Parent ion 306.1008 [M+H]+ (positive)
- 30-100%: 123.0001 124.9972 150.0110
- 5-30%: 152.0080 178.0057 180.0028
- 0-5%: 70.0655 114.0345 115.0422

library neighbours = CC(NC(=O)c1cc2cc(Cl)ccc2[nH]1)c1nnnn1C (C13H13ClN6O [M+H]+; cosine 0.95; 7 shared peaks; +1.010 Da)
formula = C15H16ClN3O2
precursor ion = C15H17ClN3O2+
fragments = 178.0057 C9H5ClNO+; 150.0110 C8H5ClN+
smiles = CN1CCCN(C(=O)c2cc3cc(Cl)ccc3[nH]2)CC1=O
instrument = Bruker timsTOF Pro 2
collision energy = 60 eV
ccs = 169.3
